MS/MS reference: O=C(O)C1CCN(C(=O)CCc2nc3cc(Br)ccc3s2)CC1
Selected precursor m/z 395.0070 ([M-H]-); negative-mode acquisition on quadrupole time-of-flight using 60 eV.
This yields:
**large, >30%** 78.9189 128.0718
**medium, 5-30%** 211.9173 211.9231
**small, <5%** 201.9355 200.9252
